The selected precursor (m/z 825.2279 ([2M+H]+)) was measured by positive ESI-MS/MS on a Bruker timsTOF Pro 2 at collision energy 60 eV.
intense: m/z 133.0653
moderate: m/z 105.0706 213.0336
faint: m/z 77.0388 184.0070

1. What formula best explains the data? C21H20N2O5S
2. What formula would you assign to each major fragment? 133.0653 C9H9O+, 105.0706 C8H9+
3. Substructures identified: amide, sulfonamide, benzene ring, furan
4. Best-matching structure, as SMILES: O=C(NC1CCOc2ccccc21)c1cccc(S(=O)(=O)NCc2ccco2)c1
